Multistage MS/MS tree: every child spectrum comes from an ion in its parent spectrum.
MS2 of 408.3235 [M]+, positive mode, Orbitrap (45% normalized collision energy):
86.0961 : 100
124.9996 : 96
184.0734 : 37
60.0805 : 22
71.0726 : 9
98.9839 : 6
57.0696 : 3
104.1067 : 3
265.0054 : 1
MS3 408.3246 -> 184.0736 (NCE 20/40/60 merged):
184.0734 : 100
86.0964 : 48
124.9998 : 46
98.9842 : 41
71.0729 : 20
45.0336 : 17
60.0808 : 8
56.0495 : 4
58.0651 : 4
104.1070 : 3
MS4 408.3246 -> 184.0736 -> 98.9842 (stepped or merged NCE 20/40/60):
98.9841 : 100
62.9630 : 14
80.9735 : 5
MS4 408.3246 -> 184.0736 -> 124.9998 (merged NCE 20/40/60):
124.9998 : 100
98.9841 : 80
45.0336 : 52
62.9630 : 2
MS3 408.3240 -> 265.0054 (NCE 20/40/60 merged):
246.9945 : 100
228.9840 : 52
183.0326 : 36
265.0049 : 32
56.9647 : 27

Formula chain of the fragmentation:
C21H47NO4P+ -(C16H32)-> C5H15NO4P+ -(C5H11N)-> H4O4P+
C21H47NO4P+ -(C16H32)-> C5H15NO4P+ -(C3H9N)-> C2H6O4P+
Provide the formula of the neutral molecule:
C21H47NO4P+
Which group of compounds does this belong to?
Organic nitrogen compounds > Organonitrogen compounds > Quaternary ammonium salts
What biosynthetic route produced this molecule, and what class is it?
Fatty acids > Glycerophospholipids > Glycerophosphocholines
Structure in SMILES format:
CCCCCCCCCCCCCCCCOP(=O)(O)OCC[N+](C)(C)C
So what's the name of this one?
Miltefosine
